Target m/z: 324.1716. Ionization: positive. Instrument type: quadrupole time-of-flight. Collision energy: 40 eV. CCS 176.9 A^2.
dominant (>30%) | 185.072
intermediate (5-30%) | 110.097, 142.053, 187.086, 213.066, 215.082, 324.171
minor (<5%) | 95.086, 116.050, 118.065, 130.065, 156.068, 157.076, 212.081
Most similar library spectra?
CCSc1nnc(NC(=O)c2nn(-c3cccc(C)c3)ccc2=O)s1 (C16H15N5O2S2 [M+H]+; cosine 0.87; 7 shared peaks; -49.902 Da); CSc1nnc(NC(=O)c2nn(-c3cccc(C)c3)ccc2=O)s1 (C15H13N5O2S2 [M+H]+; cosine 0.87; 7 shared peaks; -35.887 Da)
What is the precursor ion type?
[M+H]+
Formulas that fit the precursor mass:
C13H27Cl2N5 (-0.1 ppm), C19H21N3O2 (+2.9 ppm), C15H27ClFNO3 (-6.3 ppm), C13H26ClN3O4 (+9.7 ppm); 28 CHNOPSFCl formulas within 10 ppm
Best-fit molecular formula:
C19H21N3O2
What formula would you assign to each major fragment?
215.082 C12H11N2O2+; 213.066 C12H9N2O2+; 187.086 C11H11N2O+; 185.072 C11H9N2O+; 142.053 C9H6N2+
Putative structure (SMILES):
c1ccccc1-n1nc(C(=O)N2CC3CCCC3C2)c(=O)cc1C
